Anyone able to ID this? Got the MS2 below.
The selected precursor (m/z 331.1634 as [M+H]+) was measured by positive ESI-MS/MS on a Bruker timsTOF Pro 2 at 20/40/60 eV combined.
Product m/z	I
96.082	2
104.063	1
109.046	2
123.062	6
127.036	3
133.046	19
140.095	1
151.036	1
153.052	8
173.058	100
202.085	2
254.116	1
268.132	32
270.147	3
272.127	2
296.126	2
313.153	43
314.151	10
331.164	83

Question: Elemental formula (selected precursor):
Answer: C16H22F3N2O2+
Question: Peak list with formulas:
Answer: 313.153 C16H20F3N2O+, 268.132 C15H17F3N+, 173.058 C9H8F3+
Question: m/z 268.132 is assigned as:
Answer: C15H17F3N+
Question: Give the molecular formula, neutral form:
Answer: C16H21F3N2O2
Question: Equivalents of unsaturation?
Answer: 6
Question: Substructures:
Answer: amide; alcohol; tertiary amine; benzene ring; piperidine; trifluoromethyl
Question: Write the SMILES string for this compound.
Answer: N1(Cc2ccc(C(F)(F)F)c(C)c2)CCCC(O)(CC(N)=O)C1
